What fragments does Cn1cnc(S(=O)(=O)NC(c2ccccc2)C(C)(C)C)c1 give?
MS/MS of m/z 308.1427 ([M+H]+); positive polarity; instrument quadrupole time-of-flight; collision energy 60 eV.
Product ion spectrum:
77.0393 , 6 <C6H5+> | 79.0545 , 7 <C6H7+>
81.0455 , 76 <C4H5N2+> | 82.0531 , 95 <C4H6N2+>
83.0609 , 75 <C4H7N2+> | 91.0553 , 57 <C7H7+>
99.0557 , 2 | 103.0546 , 7
105.0703 , 35 | 130.0073 , 3 <C3H4N3OS+>
145.0069 , 4 <C4H5N2O2S+> | 162.0339 , 100
